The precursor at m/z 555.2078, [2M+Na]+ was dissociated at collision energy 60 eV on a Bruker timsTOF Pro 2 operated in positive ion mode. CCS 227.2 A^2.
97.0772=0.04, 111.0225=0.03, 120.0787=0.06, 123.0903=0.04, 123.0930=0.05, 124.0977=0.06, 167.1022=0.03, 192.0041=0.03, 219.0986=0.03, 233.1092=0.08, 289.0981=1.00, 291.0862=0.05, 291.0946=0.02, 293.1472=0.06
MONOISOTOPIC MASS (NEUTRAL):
266.1089
Molecular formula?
C13H18N2O2S
Hydrogen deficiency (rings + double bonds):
6
Identify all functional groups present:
amide; thiophene
Candidate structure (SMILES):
Cc1cscc1C(=O)N(C)C1(C(N)=O)CCCC1
